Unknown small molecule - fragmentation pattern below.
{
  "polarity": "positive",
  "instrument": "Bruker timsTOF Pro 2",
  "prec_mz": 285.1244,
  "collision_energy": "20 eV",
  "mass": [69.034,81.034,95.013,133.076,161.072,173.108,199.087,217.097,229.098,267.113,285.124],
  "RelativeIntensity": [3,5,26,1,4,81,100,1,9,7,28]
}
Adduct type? [M+H]+
Formula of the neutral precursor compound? C16H16N2O3
Proposed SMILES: c1ccc2c(c1)N(C)C(=O)C(C)CN2C(=O)c1ccco1
Compound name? 5-(furan-2-carbonyl)-1,3-dimethyl-2,3,4,5-tetrahydro-1H-1,5-benzodiazepin-2-one
